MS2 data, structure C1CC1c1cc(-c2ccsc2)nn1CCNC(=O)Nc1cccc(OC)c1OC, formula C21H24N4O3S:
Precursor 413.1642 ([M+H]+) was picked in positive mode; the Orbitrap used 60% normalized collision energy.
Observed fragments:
Tall, > 30 %	260.0852 191.0637
Medium, 5–30 %	217.0796 44.0495 190.0735 223.1079 70.0286 163.0325 225.0657 189.0480 208.0843
Short, ≤ 5 %	202.0560
